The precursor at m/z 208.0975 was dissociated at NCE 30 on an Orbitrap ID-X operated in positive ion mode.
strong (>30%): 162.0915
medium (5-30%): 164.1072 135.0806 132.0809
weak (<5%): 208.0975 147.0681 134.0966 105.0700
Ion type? [M+H]+
Major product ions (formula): 164.1072 C10H14NO+, 162.0915 C10H12NO+, 135.0806 C9H11O+, 132.0809 C9H10N+
What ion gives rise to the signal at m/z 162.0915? C10H12NO+
Give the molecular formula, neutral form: C11H13NO3
What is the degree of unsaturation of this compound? 6
Structure, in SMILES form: COc1cccc2c1CCNC2C(=O)O
